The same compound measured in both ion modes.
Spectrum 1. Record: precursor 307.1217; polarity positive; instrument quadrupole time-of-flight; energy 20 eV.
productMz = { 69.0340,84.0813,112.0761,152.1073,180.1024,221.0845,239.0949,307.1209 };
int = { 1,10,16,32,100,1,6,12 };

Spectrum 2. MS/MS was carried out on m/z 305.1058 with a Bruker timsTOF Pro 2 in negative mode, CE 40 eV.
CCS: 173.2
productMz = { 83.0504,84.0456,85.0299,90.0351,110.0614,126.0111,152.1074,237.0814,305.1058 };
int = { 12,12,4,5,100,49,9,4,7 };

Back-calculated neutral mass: 306.1144 from 307.1217 as [M+H]+; 306.1131 from 305.1058 as [M-H]-.
{"formula": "C16H19ClN2O2", "fragments": "from the [M+H]+ precursor, 239.0949 C12H16ClN2O+, 180.1024 C10H14NO2+, 152.1073 C9H14NO+, 112.0761 C6H10NO+, 84.0813 C5H10N+", "smiles": "c1ccc(NC(=O)C2CCCN(C(=O)C3CC3)C2)c(Cl)c1"}
